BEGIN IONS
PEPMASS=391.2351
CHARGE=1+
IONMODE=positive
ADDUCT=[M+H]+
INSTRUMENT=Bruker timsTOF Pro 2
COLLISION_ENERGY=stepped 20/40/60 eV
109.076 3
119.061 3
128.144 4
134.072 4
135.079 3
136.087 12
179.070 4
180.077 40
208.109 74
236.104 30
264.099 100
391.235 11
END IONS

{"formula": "C20H30N4O4", "smiles": "CCOC(=O)N1CCc2nn(CC(=O)NC3CCCCCCC3)c(=O)cc2C1"}
